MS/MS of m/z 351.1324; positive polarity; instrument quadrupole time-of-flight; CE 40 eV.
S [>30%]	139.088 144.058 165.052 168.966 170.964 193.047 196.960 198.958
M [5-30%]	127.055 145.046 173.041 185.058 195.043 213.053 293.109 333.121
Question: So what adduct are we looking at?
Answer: [M+H]+
Question: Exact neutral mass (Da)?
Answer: 350.1242
Question: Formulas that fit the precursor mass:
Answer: C18H17F3N2O2 (+2.6 ppm), C11H20FN6O4P (-4.7 ppm), C23H17F3 (-8.9 ppm), C17H23N2O2PS (+9.5 ppm); 88 CHNOPSFCl formulas within 10 ppm
Question: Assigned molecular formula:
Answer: C18H17F3N2O2
Question: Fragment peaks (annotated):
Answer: 333.121 C18H16F3N2O+; 213.053 C11H8F3O+; 195.043 C11H6F3+; 185.058 C10H8F3+
Question: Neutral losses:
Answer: H2O (water) to 333.121
Question: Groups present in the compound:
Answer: amide, benzene ring, pyridine, trifluoromethyl
Question: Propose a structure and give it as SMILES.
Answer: Cc1ccn(C)c(=O)c1NC(=O)C1CC1c1ccccc1C(F)(F)F
